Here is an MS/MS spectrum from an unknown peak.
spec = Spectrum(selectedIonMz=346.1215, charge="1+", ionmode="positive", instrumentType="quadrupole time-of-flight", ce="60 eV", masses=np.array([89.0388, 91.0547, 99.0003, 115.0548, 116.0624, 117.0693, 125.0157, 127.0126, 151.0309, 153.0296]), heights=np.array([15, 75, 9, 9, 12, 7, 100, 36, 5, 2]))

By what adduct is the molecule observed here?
[M+H]+
Composition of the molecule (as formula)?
C19H20ClNO3
Assigned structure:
CC(NC(=O)C(Cc1ccccc1)Cc1ccc(Cl)cc1)C(=O)O
